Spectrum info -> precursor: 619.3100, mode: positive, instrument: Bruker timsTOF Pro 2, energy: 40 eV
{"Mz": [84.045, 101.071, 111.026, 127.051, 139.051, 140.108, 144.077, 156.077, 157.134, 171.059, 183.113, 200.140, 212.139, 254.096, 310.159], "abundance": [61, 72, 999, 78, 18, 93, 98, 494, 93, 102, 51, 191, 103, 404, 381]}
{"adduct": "[2M+H]+", "neutral_mass": "309.1511", "formula": "C15H23N3O2S", "smiles": "Cc1ccc(CNC(=O)NC2CC(=O)N(C(C)(C)C)C2)s1"}
